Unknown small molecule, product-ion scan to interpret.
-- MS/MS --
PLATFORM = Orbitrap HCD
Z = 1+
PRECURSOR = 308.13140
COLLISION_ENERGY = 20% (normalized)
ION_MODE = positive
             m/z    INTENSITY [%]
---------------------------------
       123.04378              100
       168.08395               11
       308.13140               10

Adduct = [M+H]+
Formula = C16H21NO3S
Smiles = Cc1cc(C(=O)NCCC(CCO)c2cccs2)c(C)o1
